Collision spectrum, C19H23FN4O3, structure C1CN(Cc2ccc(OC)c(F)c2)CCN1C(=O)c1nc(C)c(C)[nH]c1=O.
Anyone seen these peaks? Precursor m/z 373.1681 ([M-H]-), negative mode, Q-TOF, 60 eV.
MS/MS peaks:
95.063: 6
111.025: 6
123.057: 21
123.079: 6
124.033: 25
135.053: 5
136.020: 10
136.065: 100
137.039: 5
138.036: 27
149.072: 12
151.046: 5 C8H6FNO-
164.051: 18
164.083: 5
172.074: 5
178.098: 16
Ion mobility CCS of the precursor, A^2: 267.5
